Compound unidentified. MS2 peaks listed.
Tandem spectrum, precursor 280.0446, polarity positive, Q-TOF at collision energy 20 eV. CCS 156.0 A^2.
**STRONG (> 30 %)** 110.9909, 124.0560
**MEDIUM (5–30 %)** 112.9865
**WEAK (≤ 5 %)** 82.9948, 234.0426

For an [M+H]+ ion, the uncharged species has mass 280.0446 - 1.0073 = 279.0373 Da.
10 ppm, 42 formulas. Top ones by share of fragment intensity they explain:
C10H11F2NO4S -1.3 ppm, 100%
C13H10FNO3S +2.8 ppm, 100%
C9H9F3N3O2P -4.0 ppm, 100%
C6H10F4N3O3P -8.1 ppm, 100%
C10H14FNO3S2 -9.3 ppm, 100%
Spectrum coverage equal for C13H10FNO3S and C10H11F2NO4S. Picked C13H10FNO3S, +2.8 ppm, RDBE 9.
Proposed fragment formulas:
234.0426 C12H9FNOS+, loss of formic acid (or H2O + CO) (CH2O2)
124.0560 C7H7FN+, loss of C6H4O3S
The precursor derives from 2-(2-fluorophenyl)-2-[(thiophen-3-yl)formamido]acetic acid (C13H10FNO3S), SMILES C(=O)(NC(C(=O)O)c1ccccc1F)c1ccsc1.
